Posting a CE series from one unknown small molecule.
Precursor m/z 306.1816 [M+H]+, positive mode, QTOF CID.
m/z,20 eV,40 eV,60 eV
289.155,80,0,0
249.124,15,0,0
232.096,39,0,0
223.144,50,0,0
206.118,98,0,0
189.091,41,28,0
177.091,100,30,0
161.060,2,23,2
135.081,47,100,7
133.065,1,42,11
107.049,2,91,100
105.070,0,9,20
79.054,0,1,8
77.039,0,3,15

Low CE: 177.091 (C11H13O2+) most intense. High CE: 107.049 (C7H7O+) most intense.
Proposed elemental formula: C16H23N3O3
Known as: 3-[(cyclopropylcarbamoyl)amino]-2-[(4-ethoxyphenyl)methyl]propanamide
In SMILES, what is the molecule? CCOc1ccc(CC(CNC(=O)NC2CC2)C(N)=O)cc1
